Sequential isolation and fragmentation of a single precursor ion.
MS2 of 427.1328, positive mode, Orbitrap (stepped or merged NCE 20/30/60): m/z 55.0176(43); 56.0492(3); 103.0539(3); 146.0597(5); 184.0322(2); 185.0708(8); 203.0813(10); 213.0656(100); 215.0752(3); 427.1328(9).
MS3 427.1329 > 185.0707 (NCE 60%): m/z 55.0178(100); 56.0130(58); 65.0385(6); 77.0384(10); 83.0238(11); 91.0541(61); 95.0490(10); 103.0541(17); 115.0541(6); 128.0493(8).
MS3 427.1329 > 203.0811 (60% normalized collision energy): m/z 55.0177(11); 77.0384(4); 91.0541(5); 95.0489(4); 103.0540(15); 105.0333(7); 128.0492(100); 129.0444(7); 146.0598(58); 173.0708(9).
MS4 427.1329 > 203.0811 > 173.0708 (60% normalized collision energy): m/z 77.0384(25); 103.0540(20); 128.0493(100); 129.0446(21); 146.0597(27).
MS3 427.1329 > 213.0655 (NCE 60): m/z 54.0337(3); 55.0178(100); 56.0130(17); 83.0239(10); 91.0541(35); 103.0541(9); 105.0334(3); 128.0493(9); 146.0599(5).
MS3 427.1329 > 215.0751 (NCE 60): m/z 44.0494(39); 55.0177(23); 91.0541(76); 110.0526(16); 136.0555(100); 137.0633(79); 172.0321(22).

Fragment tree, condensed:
C22H21ClFN4O2+ -(C11H12ClFN2O)-> C11H9N2O+
C22H21ClFN4O2+ -(C10H12ClFN2)-> C12H9N2O2+
C22H21ClFN4O2+ -(C12H8N2O2)-> C10H13ClFN2+
ADDUCT: [M+H]+
FORMULA: C22H20ClFN4O2
SMILES: O=C(Cn1cnc(-c2ccccc2)cc1=O)N1CCN(c2ccc(F)c(Cl)c2)CC1
